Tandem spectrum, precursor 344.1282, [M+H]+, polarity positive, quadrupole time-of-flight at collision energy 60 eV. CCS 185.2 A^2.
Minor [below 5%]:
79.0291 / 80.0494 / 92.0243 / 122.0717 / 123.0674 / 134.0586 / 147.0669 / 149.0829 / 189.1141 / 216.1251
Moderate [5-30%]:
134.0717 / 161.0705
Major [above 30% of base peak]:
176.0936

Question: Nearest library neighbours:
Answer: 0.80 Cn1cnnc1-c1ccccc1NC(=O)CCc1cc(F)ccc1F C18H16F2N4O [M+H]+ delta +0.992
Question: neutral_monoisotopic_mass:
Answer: 343.1200
Question: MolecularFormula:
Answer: C17H18ClN5O
Question: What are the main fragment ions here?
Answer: 216.1251 C11H14N5+, 176.0936 C8H10N5+, 147.0669 C7H7N4+
Question: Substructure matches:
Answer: benzene ring, pyrrolidine, pyrimidine, aryl chloride
Question: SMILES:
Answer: CCc1cc(N2CCC(Oc3ccc(Cl)cc3)C2)n2ncnc2n1
Question: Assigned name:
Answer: 3-(4-chlorophenoxy)-1-{5-ethyl-[1,2,4]triazolo[1,5-a]pyrimidin-7-yl}pyrrolidine
